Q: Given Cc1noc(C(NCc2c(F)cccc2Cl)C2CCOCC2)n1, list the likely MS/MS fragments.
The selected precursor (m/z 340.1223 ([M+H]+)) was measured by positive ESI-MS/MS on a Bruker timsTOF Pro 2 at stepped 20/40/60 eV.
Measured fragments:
256.0914 | 100% [C13H16ClFNO+],
143.0062 | 72% [C7H5ClF+],
97.0654 | 6% [C6H9O+],
107.0296 | 2% [C7H4F+]
